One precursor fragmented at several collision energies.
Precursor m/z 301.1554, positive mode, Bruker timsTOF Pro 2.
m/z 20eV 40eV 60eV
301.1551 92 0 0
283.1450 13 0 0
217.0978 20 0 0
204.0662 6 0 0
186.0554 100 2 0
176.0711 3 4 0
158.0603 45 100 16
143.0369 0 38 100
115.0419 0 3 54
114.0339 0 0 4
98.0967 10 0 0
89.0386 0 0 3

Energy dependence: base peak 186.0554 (C11H8NO2+) at low CE -> 143.0369 (C9H5NO+) at high CE.
- State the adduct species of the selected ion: [M+H]+
- Elemental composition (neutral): C17H20N2O3
- Which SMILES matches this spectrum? COc1nc(C(=O)N(C)CC2CC(O)C2)cc2ccccc12
